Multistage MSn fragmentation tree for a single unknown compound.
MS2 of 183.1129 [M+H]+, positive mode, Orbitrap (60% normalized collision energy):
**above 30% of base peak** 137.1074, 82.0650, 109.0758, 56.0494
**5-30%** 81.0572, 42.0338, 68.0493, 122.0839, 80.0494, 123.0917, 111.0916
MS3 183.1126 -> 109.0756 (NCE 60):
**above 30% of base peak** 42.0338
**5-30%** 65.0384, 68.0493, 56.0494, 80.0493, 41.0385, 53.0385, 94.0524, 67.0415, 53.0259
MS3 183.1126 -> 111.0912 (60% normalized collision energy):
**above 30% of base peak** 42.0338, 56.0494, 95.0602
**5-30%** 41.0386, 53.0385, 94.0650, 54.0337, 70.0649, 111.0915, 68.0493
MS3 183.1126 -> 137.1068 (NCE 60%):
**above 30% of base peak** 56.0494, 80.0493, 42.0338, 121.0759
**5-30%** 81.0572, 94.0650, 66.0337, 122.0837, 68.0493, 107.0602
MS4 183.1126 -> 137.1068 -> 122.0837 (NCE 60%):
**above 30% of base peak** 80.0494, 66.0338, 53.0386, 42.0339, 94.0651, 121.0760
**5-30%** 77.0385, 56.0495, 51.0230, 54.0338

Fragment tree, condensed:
C9H15N2O2+ -(C3H6O2)-> C6H9N2+
C9H15N2O2+ -(C3H4O2)-> C6H11N2+
C9H15N2O2+ -(CH2O2)-> C8H13N2+ -(CH3)-> C7H10N2+
FORMULA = C9H14N2O2
SMILES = Cc1nn(C)c(C)c1C(C)C(=O)O
